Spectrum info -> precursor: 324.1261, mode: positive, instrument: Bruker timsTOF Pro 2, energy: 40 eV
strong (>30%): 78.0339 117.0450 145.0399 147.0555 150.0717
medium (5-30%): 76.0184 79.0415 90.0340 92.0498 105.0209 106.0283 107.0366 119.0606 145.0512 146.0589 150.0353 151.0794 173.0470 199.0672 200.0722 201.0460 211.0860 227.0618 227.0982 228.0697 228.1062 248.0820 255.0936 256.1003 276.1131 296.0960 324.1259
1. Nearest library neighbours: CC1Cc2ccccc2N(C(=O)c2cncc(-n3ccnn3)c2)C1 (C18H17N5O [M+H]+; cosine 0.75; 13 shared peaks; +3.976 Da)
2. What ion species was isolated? [M+H]+
3. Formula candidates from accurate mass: C17H14FN5O (+1.8 ppm), C15H19FN3O2P (-3.3 ppm), C12H17N7O2S (+7.4 ppm), C9H21ClF3N5S (+9.3 ppm); 45 CHNOPSFCl formulas within 10 ppm
4. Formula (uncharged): C17H14FN5O
5. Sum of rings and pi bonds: 13
6. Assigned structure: O=C(c1cncc(-n2ccnn2)c1)N1CCCc2ccc(F)cc21
7. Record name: 7-fluoro-1-[5-(1H-1,2,3-triazol-1-yl)pyridine-3-carbonyl]-1,2,3,4-tetrahydroquinoline
